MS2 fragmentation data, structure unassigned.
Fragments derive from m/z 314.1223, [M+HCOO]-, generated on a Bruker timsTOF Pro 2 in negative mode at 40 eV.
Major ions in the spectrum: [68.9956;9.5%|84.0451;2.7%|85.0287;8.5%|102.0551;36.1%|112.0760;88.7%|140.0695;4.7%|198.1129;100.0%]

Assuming [M+HCOO]-, what neutral mass results? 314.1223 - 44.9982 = 269.1241 Da.
Elemental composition C11H18F3NO3 (+0.8 ppm, RDBE 2), picked from 17 formulas within 10 ppm.
Sub-formulas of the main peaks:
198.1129 C10H16NO3-, loss of C2H3F3O2
140.0695 C5H9F3N-, loss of C7H10O5
112.0760 C6H10NO-, loss of C6H9F3O4
102.0551 C4H8NO2-, loss of C8H11F3O3
85.0287 C4H5O2-, loss of C8H14F3NO3
68.9956 CF3-, loss of C11H19NO5
These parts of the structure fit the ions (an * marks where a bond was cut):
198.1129 *C1(O)CCCN(C(=O)C(C)(C)O)CC1
112.0760 *N1CCCC(*)(O)CC1
102.0551 *N(*)C(=O)C(C)(C)O
85.0287 *C(=O)C(C)(C)O
The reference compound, C1CC(O)(C(F)(F)F)CCCN1C(=O)C(C)(C)O, has the formula C11H18F3NO3.
